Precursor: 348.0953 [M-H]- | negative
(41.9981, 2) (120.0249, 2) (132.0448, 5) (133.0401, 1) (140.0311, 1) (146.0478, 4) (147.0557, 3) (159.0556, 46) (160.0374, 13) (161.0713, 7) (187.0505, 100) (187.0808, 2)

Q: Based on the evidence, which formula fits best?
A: C17H14F3N3O2
Q: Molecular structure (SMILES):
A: Cc1cc(C)n(CC(=O)Nc2ccccc2C(F)(F)F)c(=O)c1C#N
Q: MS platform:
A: Orbitrap ID-X
Q: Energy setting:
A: NCE 60
